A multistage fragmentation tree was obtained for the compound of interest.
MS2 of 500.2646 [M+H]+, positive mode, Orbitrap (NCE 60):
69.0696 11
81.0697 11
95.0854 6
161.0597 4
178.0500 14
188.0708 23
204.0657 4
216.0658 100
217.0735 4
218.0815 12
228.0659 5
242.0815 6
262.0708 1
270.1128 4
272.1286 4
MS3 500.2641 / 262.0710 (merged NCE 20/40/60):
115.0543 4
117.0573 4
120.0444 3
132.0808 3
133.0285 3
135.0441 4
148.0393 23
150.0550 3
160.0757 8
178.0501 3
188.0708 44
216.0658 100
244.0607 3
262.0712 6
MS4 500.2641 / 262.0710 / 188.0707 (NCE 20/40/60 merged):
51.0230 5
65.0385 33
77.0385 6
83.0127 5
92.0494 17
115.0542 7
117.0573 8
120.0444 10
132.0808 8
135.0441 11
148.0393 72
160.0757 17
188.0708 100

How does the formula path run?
C28H38NO7+, minus C15H26O2 gives C13H12NO5+, minus C2H2O3 gives C11H10NO2+
1. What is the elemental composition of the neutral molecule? C28H37NO7
2. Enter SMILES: CC(C)=CCCC(C)=CCCC(C)=CCc1c(O)cc2c(c1O)CN(C(CCC(=O)O)C(=O)O)C2=O
